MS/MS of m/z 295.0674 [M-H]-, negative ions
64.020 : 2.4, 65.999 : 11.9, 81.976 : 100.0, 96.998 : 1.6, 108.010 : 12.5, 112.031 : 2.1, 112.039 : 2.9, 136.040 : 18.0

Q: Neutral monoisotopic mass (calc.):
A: 296.0743
Q: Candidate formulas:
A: C12H13FN4O2S (+1.2 ppm), C11H20O5S2 (-1.8 ppm), C7H16F4N4S2 (-1.9 ppm), C12H16N4OS2 (-6.3 ppm), C12H8N8O2 (-7.9 ppm); 51 CHNOPSFCl formulas within 10 ppm
Q: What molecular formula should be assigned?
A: C12H13FN4O2S
Q: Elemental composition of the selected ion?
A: C12H12FN4O2S-
Q: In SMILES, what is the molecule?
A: CCOC(=O)c1nc(CNc2cc(F)ncn2)sc1C
Q: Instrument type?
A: Bruker timsTOF Pro 2
Q: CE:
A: 60 eV
Q: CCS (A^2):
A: 171.2
